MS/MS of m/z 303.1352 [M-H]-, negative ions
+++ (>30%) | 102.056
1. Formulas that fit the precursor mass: C8H22ClFN6O3 (-0.4 ppm), C16H20N2O4 (+0.6 ppm), C16H26ClFS (-1.0 ppm), C14H22F2N2OS (+1.3 ppm), C11H23F3N2O2S (-2.5 ppm); 29 CHNOPSFCl formulas within 10 ppm
2. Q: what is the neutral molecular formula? C16H20N2O4
3. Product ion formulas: 102.056 C4H8NO2-
4. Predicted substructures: carboxylic acid; amide; lactam; benzene ring
5. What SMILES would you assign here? CC(C)(NC(=O)Cc1ccc(N2CCCC2=O)cc1)C(=O)O
6. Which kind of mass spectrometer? Bruker timsTOF Pro 2
7. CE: 60 eV
8. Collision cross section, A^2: 184.6
